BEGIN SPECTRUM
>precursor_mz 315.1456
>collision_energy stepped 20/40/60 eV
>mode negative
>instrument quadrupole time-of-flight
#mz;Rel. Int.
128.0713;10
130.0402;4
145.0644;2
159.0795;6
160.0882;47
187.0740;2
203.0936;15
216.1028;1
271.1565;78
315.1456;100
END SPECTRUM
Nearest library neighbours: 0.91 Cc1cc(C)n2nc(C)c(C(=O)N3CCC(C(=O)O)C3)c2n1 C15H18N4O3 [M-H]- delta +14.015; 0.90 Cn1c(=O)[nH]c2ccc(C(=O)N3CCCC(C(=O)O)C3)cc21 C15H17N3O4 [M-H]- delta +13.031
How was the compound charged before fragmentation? [M-H]-
Which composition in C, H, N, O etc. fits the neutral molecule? C16H20N4O3
Assigned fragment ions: 271.1565 C15H19N4O-; 203.0936 C10H11N4O-; 160.0882 C9H10N3-; 128.0713 C6H10NO2-
Annotation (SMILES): Cc1cc(C)n2nc(C)c(C(=O)N3CCC(C)(C(=O)O)C3)c2n1
